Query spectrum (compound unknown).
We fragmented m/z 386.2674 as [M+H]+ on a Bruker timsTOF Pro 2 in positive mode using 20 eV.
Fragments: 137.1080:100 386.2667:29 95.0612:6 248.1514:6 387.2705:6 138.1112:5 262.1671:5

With [M+H]+ as the ion type, we get M = 386.2674 - 1.0073 = 385.2601.
Candidates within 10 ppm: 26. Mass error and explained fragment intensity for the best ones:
C17H32FN7O2 -0.1 ppm, 96%
C20H31N7O +2.9 ppm, 96%
C20H39N3S2 +4.1 ppm, 92%
Equal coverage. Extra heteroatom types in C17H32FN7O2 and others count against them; C20H31N7O stands (+2.9 ppm, RDBE 9).
So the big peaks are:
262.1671 C13H20N5O+, loss of C7H12N2
248.1514 C12H18N5O+, loss of C8H14N2
137.1080 C8H13N2+, loss of C12H19N5O
95.0612 C5H7N2+, loss of C15H25N5O
Substructure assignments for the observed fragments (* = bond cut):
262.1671 *CNC1CCN(c2nc(C(=O)NC)nc(C)c2C)C1
248.1514 *NC1CCN(c2nc(C(=O)NC)nc(C)c2C)C1
137.1080 *Cc1cn(C(C)C)nc1C
95.0612 *Cc1cn(*)nc1C
The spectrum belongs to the C20H31N7O compound CNC(=O)c1nc(C)c(C)c(N2CCC(NCc3cn(C(C)C)nc3C)C2)n1.
